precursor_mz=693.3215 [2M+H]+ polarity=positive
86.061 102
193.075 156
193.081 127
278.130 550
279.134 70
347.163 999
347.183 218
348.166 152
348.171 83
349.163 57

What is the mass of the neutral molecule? 346.1560. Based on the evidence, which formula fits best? C18H23ClN4O. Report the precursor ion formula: C36H47Cl2N8O2+. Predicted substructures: amide, benzene ring, aryl chloride. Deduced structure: CN(C(=O)CCn1cncn1)C(c1ccc(Cl)cc1)C1CCCC1. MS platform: Bruker timsTOF Pro 2. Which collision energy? 40 eV.
